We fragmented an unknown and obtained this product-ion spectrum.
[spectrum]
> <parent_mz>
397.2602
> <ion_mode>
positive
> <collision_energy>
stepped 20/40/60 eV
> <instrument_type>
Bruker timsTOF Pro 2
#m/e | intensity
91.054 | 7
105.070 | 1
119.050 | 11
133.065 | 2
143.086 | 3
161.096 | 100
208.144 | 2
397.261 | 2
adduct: [M+H]+
formula: C23H32N4O2
smiles: Cc1nn(C)c(C)c1C1C(CNCc2ccc3c(c2)CC(C)(C)O3)CC(=O)N1C
